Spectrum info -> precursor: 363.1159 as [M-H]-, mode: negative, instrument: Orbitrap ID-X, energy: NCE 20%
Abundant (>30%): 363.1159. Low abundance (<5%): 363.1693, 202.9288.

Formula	C21H20N2O2S
Precursor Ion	C21H19N2O2S-
